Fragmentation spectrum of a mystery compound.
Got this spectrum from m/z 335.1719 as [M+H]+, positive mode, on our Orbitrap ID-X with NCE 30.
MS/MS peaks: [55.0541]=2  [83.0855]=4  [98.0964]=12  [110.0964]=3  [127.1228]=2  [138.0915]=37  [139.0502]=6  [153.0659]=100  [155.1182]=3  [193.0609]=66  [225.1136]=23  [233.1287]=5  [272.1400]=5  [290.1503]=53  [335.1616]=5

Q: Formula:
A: C16H22N4O4
Q: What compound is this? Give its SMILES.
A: COC(=O)c1cccc(NC(=O)CNC2(C(N)=O)CCCCC2)n1
